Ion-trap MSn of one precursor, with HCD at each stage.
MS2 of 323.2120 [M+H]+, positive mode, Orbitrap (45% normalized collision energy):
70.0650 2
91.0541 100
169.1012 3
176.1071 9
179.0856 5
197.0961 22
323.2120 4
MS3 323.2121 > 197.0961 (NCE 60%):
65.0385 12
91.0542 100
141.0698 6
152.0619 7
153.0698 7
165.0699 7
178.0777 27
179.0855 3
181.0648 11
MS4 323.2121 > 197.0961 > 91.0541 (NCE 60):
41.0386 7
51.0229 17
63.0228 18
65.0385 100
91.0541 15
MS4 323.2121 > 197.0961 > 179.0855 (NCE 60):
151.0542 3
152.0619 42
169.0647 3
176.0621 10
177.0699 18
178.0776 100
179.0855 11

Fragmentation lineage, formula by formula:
C21H27N2O+ -(C7H14N2)-> C14H13O+ -(C7H6O)-> C7H7+
C21H27N2O+ -(C7H14N2)-> C14H13O+ -(H2O)-> C14H11+
{"formula": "C21H26N2O", "smiles": "c1ccccc1COc1ccccc1CNC1CN2CCC1CC2"}
